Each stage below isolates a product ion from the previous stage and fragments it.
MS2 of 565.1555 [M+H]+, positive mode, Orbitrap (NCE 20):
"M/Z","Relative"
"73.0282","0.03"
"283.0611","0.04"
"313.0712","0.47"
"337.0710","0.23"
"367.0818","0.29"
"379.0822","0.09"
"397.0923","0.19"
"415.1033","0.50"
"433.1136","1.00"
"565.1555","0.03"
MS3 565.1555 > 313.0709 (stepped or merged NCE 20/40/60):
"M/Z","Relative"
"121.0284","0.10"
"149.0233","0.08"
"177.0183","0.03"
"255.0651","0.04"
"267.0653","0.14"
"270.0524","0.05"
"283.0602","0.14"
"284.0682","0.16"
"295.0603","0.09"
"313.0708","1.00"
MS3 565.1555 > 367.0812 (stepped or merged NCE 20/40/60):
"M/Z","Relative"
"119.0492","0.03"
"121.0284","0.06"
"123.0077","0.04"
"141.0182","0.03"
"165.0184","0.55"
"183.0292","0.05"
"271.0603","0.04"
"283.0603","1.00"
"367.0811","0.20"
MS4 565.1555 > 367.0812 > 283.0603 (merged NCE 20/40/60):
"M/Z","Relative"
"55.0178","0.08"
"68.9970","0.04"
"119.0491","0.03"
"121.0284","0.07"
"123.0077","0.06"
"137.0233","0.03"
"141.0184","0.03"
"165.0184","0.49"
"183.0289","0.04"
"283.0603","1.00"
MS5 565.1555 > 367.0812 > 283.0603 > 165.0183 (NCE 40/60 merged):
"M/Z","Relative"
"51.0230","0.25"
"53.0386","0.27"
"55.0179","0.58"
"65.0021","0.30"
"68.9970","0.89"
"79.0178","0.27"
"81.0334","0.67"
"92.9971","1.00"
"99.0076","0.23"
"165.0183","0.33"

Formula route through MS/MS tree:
C26H29O14+ -(C9H16O8)-> C17H13O6+
C26H29O14+ -(C6H14O7)-> C20H15O7+ -(C4H4O2)-> C16H11O5+
{"formula": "C26H28O14", "class": "Flavonoids / Flavonoid glycosides", "smiles": "O=c1cc(-c2ccc(O)cc2)oc2cc(O)c(C3OC(CO)C(O)C(O)C3OC3OCC(O)C(O)C3O)c(O)c12", "name": "Isovitexin 2''-O-arabinoside"}
